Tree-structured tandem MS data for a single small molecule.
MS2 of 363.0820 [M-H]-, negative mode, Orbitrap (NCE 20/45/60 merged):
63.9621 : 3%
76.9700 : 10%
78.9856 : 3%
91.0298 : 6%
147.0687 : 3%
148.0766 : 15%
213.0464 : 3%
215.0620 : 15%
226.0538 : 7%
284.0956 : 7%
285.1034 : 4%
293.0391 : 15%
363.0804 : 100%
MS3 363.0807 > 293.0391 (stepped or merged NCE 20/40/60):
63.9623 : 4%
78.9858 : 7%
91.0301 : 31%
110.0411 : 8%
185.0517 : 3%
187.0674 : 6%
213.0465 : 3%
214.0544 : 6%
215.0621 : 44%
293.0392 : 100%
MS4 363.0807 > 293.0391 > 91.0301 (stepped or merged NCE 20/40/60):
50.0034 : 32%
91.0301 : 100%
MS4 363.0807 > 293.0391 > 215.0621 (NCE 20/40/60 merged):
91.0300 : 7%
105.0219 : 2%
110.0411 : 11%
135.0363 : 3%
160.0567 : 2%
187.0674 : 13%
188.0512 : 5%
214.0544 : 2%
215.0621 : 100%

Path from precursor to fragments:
C17H16FN2O4S- -(CH7FO2)-> C16H9N2O2S-
1. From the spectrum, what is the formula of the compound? C17H17FN2O4S
2. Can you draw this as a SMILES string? CC1(C)Oc2cc(NS(C)(=O)=O)ccc2N(c2ccc(F)cc2)C1=O
